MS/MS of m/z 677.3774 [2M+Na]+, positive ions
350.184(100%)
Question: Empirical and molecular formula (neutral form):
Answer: C19H25N3O2
Question: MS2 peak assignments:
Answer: 350.184 C19H25N3NaO2+
Question: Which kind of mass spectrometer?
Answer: Bruker timsTOF Pro 2
Question: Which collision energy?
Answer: 40 eV
Question: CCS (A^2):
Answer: 272.5
